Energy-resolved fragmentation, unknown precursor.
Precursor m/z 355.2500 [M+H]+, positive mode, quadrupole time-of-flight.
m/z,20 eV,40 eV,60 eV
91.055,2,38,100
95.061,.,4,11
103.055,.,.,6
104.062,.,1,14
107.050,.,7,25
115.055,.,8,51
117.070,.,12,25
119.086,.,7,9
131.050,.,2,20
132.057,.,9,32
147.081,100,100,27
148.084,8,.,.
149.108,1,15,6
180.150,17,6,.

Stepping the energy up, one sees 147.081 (C10H11O+) lose its lead to 91.055 (C7H7+).
Q: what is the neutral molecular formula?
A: C21H30N4O
Q: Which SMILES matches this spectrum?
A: COc1ccccc1C=CCNCC1CCCN(C)C1c1ccnn1C
